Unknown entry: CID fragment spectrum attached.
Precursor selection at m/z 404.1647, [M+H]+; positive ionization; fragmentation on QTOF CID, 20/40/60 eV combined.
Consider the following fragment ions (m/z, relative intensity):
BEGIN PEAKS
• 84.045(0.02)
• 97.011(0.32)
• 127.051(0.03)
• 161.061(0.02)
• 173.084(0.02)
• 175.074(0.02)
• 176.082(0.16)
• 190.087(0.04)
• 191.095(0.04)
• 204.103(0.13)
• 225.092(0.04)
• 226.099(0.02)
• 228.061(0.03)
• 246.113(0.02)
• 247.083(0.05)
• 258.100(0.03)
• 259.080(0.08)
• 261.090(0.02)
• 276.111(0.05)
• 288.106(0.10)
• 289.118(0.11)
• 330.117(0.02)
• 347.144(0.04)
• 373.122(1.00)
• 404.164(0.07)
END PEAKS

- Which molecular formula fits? C20H25N3O4S
- Structure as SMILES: COc1cc2c(cc1OC)C(c1cccs1)N(CCC(=O)NC(=O)NC)CC2
- Known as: 1-{3-[6,7-dimethoxy-1-(thiophen-2-yl)-1,2,3,4-tetrahydroisoquinolin-2-yl]propanoyl}-3-methylurea
